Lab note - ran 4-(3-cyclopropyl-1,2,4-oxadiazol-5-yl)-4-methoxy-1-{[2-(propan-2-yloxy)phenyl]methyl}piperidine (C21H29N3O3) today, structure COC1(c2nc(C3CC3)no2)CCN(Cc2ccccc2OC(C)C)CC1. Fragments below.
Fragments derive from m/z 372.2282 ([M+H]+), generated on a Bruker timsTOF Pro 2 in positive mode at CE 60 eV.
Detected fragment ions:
107.0495 100
77.0391 28
79.0547 18
91.0547 7
121.0653 2
CCS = 194.7
